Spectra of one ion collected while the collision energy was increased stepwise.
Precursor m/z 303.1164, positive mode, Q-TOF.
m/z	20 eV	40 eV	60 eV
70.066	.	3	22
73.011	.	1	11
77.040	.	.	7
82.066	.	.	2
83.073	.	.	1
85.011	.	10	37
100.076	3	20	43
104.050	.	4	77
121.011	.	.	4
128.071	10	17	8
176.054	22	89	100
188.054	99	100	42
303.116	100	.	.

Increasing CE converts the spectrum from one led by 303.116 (C16H19N2O2S+) to one led by 176.054 (C10H10NS+).
1. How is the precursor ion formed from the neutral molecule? [M+H]+
2. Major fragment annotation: 188.054 C11H10NS+; 176.054 C10H10NS+; 128.071 C6H10NO2+; 100.076 C5H10NO+; 70.066 C4H8N+
3. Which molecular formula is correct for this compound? C16H18N2O2S
4. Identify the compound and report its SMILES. Cc1nc(-c2ccccc2)sc1CN1CCCC1C(=O)O
